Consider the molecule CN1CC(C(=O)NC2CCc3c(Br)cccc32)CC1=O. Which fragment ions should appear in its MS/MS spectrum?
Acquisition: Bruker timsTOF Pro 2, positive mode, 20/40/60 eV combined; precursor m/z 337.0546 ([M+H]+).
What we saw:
strong (>30%): 116.062 [C9H8+] 143.082 [C6H11N2O2+] 194.981 [C9H8Br+]
medium (5-30%): 98.060 [C5H8NO+] 115.055 [C9H7+] 126.055 [C6H8NO2+]
weak (<5%): 100.040 [C4H6NO2+]
CCS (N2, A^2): 177.8
